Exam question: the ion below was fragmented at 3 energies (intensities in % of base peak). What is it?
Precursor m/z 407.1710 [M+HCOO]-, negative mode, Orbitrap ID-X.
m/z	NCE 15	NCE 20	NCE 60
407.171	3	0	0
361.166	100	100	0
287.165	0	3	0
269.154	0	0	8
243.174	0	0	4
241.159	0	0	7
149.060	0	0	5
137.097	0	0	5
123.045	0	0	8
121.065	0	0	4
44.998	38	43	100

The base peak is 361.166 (C20H25O6-) when the collision energy is low and 44.998 (CHO2-) when it is high.
FORMULA	C20H26O6
CLASS	Lipids and lipid-like molecules / Prenol lipids
SMILES	C=C1C(=O)C23C(=O)OC4CCC(C)(C)C5C(O)OCC45C2CCC1C3O
NAME	Enmein, 13-deoxy-19-hydroxy-, (19R)-
